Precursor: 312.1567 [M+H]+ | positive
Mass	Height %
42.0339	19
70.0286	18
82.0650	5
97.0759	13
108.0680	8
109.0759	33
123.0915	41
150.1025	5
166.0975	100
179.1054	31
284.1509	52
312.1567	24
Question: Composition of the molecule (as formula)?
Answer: C15H17N7O
Question: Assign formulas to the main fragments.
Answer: 166.0975 C8H12N3O+, 123.0915 C7H11N2+, 109.0759 C6H9N2+
Question: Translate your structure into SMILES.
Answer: Cc1cc(C)n(CCNC(=O)c2nnn(-c3ccccc3)n2)n1
Question: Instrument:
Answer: Orbitrap ID-X, MSn scans merged into one pseudo-MS2
Question: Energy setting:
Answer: merged NCE 15/20/30/40/60
